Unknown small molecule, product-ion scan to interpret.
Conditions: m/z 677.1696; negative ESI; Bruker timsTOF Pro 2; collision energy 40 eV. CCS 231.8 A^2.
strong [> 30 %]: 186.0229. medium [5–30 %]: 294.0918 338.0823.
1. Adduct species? [2M-H]-
2. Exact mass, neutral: 339.0889
3. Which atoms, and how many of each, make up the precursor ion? C28H33N6O10S2-
4. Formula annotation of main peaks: 294.0918 C13H16N3O3S-, 186.0229 C7H8NO3S-
5. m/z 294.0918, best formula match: C13H16N3O3S-
6. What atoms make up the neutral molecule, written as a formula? C14H17N3O5S
7. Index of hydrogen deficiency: 8
8. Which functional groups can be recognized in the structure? carboxylic acid, methoxy, sulfonamide, benzene ring, pyrazole
9. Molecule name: 5-{[(3-ethyl-1H-pyrazol-5-yl)methyl]sulfamoyl}-2-methoxybenzoic acid
10. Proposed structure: CCc1cc(CNS(=O)(=O)c2ccc(OC)c(C(=O)O)c2)[nH]n1
